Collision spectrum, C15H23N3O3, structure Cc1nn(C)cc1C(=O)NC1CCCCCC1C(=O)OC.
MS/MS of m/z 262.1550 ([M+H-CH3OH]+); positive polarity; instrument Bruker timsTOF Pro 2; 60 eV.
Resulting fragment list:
strong (>30%): 123.0559 [C6H7N2O+]
medium (5-30%): 95.0861 [C7H11+] 82.0295 [C4H4NO+] 77.0386 [C6H5+] 67.0545 [C5H7+]
weak (<5%): 93.0698 [C7H9+] 79.0544 [C6H7+] 65.0387 [C5H5+]
Collision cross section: 159.5
